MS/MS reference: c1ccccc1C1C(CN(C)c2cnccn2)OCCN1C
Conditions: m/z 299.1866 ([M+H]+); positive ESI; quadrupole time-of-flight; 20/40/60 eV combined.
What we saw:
strong (>30%): 122.072 [C6H8N3+] 299.187 [C17H23N4O+]
medium (5-30%): 79.030 [C4H3N2+] 81.045 [C4H5N2+] 224.119 [C14H14N3+]
weak (<5%): 95.061 190.123 [C12H16NO+]
CCS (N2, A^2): 168.4
